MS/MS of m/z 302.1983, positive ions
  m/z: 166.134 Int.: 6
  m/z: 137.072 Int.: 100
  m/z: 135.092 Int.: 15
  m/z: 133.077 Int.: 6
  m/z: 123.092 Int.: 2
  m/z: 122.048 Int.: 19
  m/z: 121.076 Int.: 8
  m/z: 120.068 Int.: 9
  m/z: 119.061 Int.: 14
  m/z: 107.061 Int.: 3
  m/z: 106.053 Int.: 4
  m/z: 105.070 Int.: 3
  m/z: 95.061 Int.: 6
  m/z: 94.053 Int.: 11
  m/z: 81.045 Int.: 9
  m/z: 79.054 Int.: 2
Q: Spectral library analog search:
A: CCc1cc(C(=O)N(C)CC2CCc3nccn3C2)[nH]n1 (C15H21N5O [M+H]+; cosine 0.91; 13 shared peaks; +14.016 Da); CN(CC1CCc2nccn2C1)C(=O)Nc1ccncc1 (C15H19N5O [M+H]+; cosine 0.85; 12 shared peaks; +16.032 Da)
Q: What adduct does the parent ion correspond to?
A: [M+H]+
Q: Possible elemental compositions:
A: C8H25ClFN9 (+1.6 ppm), C16H23N5O (+2.5 ppm), C14H28N3O2P (-3.0 ppm); 10 CHNOPSFCl formulas within 10 ppm
Q: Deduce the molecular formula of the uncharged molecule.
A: C16H23N5O
Q: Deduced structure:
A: CC(C)c1cc(C(=O)N(C)CC2CCc3nccn3C2)n[nH]1
Q: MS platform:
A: Bruker timsTOF Pro 2
Q: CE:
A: 60 eV
Q: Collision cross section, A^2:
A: 175.7
